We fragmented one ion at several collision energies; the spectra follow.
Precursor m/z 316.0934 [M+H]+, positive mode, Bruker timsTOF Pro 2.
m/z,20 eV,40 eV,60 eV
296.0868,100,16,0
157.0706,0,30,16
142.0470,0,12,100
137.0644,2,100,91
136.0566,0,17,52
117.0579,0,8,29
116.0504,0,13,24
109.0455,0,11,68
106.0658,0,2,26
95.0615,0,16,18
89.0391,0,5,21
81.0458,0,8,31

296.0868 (C13H15FN3O2S+) is most intense at low collision energy but is overtaken by 142.0470 (C7H6F2N+) at high collision energy.
1. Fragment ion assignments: 296.0868 C13H15FN3O2S+; 142.0470 C7H6F2N+
2. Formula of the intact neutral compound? C13H15F2N3O2S
3. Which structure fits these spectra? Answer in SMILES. Cc1cnn(C)c1S(=O)(=O)Nc1cccc(C(C)(F)F)c1
